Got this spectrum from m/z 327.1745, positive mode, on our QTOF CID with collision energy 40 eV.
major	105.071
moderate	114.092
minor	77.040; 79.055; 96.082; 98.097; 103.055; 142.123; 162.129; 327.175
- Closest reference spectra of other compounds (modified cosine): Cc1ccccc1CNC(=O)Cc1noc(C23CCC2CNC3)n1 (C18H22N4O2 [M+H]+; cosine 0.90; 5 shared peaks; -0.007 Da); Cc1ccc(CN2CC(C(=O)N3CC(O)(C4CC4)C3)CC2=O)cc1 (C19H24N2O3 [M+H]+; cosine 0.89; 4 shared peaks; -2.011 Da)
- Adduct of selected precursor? [M+H]+
- Candidate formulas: C9H26N8OS2 (+0.4 ppm), C16H26N2O3S (+2.5 ppm), C14H31O4PS (-2.6 ppm), C9H20F6N6 (+5.7 ppm), C18H27ClO3 (+7.2 ppm); 38 CHNOPSFCl formulas within 10 ppm
- Composition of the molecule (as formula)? C16H26N2O3S
- List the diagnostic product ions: 77.040 = phenyl
- Substructures: alcohol, tertiary amine, sulfonamide, benzene ring, piperidine
- Annotated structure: Cc1cccc(CS(=O)(=O)NCCCN2CCC(O)CC2)c1
- What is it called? N-[3-(4-hydroxypiperidin-1-yl)propyl]-1-(3-methylphenyl)methanesulfonamide
